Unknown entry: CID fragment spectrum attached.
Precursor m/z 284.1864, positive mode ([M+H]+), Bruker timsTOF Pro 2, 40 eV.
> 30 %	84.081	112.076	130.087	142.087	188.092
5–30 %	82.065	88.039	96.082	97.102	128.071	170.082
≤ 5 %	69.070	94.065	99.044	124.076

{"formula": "C15H25NO4", "smiles": "CC1CCCCC1OCC(=O)N1CCC(C(=O)O)CC1", "name": "1-{2-[(2-methylcyclohexyl)oxy]acetyl}piperidine-4-carboxylic acid"}
